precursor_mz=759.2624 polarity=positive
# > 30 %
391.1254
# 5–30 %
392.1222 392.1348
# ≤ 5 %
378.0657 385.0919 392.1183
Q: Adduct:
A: [2M+Na]+
Q: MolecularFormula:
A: C20H20N2O5
Q: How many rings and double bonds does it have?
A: 12
Q: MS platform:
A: Bruker timsTOF Pro 2
Q: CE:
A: 20/40/60 eV combined
